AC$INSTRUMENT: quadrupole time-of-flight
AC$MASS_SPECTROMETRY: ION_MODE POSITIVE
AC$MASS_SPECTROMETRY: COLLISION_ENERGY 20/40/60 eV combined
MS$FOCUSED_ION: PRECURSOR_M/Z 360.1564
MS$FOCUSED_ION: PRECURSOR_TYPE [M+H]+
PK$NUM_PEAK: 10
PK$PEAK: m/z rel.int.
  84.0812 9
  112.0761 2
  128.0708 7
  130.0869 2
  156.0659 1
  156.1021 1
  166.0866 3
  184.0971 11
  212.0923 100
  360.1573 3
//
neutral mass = 359.1481
candidate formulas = C18H21N3O5 (+2.8 ppm), C10H25N5O7S (+4.6 ppm), C16H20F3N3O3 (+9.6 ppm); 65 CHNOPSFCl formulas within 10 ppm
formula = C18H21N3O5
precursor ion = C18H22N3O5+
fragments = 184.0971 C9H14NO3+; 128.0708 C6H10NO2+; 84.0812 C5H10N+
smiles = COc1ccc(-c2noc(CCC(=O)N3CCC(C)(C(=O)O)C3)n2)cc1
name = 1-{3-[3-(4-methoxyphenyl)-1,2,4-oxadiazol-5-yl]propanoyl}-3-methylpyrrolidine-3-carboxylic acid
